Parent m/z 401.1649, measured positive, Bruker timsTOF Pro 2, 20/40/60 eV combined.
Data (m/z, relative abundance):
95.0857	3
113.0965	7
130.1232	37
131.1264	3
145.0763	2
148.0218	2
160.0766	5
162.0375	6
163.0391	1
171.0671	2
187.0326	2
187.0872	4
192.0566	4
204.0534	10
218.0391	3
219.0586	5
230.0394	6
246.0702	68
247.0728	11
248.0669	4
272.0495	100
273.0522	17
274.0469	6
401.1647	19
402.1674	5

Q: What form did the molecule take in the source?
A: [M+H]+
Q: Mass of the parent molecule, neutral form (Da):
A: 400.1569
Q: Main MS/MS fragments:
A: 272.0495 C13H10N3O2S+, 246.0702 C12H12N3OS+, 130.1232 C7H16NO+
Q: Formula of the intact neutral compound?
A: C20H24N4O3S
Q: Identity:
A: 1-[(4-methyloxan-4-yl)methyl]-3-[4-(2-oxo-1,2,3,4-tetrahydroquinolin-6-yl)-1,3-thiazol-2-yl]urea
Q: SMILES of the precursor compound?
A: CC1(CNC(=O)Nc2nc(-c3ccc4c(c3)CCC(=O)N4)cs2)CCOCC1
